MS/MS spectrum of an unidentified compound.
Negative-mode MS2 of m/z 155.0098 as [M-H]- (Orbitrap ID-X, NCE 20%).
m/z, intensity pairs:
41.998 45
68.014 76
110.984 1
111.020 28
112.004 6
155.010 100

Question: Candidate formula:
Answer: C5H4N2O4
Question: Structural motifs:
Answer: carboxylic acid; pyrimidine
Question: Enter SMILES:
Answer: O=C(O)c1c[nH]c(=O)[nH]c1=O
Question: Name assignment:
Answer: 2,4-Dihydroxypyrimidine-5-carboxylic acid
